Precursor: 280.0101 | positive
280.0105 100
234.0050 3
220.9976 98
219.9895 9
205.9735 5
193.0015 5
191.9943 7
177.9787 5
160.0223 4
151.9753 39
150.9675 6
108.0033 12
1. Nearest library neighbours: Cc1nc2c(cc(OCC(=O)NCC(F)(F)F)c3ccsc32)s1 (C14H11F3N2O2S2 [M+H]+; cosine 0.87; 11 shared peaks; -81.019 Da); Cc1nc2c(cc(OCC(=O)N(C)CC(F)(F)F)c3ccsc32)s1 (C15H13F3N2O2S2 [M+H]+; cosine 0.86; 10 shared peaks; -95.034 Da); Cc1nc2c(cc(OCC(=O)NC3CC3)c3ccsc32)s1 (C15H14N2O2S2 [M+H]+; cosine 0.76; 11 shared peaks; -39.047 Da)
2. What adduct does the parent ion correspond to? [M+H]+
3. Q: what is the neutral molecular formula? C12H9NO3S2
4. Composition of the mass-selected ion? C12H10NO3S2+
5. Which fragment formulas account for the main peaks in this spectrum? 220.9976 C10H7NOS2+, 219.9895 C10H6NOS2+, 191.9943 C9H6NS2+
6. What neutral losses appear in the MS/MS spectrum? C2H4O2 (acetic acid) to 219.9895
7. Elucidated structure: Cc1nc2c(cc(OCC(=O)O)c3ccsc32)s1
8. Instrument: Bruker timsTOF Pro 2
9. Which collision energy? 20/40/60 eV combined
10. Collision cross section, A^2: 158.8
